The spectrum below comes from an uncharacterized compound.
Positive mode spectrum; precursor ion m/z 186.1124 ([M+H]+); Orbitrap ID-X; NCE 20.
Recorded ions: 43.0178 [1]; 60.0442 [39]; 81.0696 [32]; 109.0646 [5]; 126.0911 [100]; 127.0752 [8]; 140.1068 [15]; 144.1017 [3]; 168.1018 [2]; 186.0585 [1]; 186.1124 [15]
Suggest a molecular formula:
C9H15NO3
In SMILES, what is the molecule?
CC(=O)NC1CCC(C(=O)O)CC1
